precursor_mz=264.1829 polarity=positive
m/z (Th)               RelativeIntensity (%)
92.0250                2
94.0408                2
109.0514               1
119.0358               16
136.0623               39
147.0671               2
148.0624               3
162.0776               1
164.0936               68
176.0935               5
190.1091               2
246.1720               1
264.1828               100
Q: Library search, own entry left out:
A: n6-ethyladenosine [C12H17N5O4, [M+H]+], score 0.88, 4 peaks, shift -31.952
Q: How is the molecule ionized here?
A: [M+H]+
Q: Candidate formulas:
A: C10H22FN5O2 (-0.5 ppm), C11H26N3O2P (-2.4 ppm), C13H21N5O (+3.9 ppm), C13H29NS2 (+5.6 ppm), C10H25N5OS (-9.0 ppm); 7 CHNOPSFCl formulas within 10 ppm
Q: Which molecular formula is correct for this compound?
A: C13H21N5O
Q: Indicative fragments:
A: 136.0623 = protonated adenine
Q: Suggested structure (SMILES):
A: CCn1cnc2c(NC(CO)C(C)(C)C)ncnc21
Q: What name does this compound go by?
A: (2S)-2-[(9-ethyl-9H-purin-6-yl)amino]-3,3-dimethylbutan-1-ol
Q: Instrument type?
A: Bruker timsTOF Pro 2
Q: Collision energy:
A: 20/40/60 eV combined
